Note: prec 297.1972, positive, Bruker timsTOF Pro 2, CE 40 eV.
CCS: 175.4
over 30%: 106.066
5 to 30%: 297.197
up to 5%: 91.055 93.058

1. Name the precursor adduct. [M+H]+
2. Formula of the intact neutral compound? C19H24N2O
3. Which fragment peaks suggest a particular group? 91.055 = benzyl/tropylium
4. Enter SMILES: CC(C)(CNC(=O)CCc1ccncc1)Cc1ccccc1
